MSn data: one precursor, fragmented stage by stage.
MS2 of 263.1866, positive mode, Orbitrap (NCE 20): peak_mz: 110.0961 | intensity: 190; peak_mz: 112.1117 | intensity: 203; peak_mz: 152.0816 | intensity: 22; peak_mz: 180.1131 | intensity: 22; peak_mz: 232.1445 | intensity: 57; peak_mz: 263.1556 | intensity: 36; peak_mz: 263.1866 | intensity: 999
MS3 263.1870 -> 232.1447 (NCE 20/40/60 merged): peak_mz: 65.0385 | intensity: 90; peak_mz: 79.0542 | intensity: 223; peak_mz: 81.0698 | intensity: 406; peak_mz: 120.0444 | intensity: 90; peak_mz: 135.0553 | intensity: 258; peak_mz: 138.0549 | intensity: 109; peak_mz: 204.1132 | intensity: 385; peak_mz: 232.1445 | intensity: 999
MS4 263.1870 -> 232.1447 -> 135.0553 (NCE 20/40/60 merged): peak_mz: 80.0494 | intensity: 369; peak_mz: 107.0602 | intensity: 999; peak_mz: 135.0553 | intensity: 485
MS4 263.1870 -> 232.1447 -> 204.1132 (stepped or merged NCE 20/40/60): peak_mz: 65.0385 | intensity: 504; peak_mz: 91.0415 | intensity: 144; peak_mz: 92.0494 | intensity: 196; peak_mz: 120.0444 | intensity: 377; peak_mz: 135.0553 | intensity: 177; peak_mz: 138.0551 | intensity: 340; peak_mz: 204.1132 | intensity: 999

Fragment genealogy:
C14H23N4O+ -(CH5N)-> C13H18N3O+ -(C6H11N)-> C7H7N2O+
C14H23N4O+ -(CH5N)-> C13H18N3O+ -(C2H4)-> C11H14N3O+
Question: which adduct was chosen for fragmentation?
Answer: [M+H]+
Question: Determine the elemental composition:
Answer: C14H22N4O
Question: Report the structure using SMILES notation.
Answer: CC1CC(NC(=O)c2ccnc(CN)c2)CCN1C
